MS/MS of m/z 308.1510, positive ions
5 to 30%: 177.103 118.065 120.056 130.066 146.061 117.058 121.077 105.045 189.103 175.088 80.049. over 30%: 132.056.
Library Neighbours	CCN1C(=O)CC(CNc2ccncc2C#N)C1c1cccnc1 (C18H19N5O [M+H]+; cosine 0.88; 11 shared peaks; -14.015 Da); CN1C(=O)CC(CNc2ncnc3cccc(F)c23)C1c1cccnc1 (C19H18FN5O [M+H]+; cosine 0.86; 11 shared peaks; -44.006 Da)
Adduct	[M+H]+
Formula	C17H17N5O
Smiles	CN1C(=O)CC(CNc2ccncc2C#N)C1c1cccnc1
Instrument	Bruker timsTOF Pro 2
Collision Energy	40 eV
Ccs	176.4
